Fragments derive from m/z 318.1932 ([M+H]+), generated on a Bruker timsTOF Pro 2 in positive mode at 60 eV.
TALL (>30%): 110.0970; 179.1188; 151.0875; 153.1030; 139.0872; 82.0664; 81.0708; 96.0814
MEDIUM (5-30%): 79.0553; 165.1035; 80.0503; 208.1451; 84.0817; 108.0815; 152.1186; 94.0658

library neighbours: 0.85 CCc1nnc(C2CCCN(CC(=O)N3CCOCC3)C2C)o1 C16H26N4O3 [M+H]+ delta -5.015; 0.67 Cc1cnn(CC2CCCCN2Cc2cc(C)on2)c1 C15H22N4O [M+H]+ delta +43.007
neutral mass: 317.1852
candidate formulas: C11H26F3N5S (-0.6 ppm), C13H24FN5O3 (-1.2 ppm), C16H23N5O2 (+2.4 ppm), C11H21F2N9 (-9.1 ppm); 15 CHNOPSFCl formulas within 10 ppm
formula: C16H23N5O2
smiles: CCc1nnc(C2CCCN(Cc3nc(C4CC4)no3)C2C)o1
name: (2S,3S)-1-[(3-cyclopropyl-1,2,4-oxadiazol-5-yl)methyl]-3-(5-ethyl-1,3,4-oxadiazol-2-yl)-2-methylpiperidine
